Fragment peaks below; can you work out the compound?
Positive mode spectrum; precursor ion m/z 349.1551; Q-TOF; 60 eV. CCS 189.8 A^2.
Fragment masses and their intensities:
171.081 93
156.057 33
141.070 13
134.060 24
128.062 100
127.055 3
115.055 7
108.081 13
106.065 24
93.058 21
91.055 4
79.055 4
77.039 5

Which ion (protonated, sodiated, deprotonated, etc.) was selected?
[M+H]+
Candidate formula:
C21H20N2O3
Structure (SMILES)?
COc1ccc2cccc(CC(=O)Nc3ccc(C(N)=O)c(C)c3)c2c1
